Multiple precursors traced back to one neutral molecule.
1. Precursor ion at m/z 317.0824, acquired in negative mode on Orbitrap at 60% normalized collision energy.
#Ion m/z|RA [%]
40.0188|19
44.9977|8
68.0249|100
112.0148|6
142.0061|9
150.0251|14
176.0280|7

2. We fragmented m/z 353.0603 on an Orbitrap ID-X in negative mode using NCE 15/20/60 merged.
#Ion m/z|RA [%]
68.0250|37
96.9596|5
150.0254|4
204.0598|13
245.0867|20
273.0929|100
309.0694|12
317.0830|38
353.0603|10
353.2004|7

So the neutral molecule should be 318.0897 from 317.0824 as [M-H]-; 318.0909 from 353.0603 as [M+Cl]-.
{"formula": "C13H14N6O2S", "fragments": "from the [M+Cl]- precursor, 317.0830 C13H13N6O2S-; 273.0929 C12H13N6S-; 204.0598 C10H10N3S-; 150.0254 C7H6N2S-; 68.0250 C2H2N3-", "smiles": "CCc1cc2c(NCCn3cc(C(=O)O)nn3)ncnc2s1"}
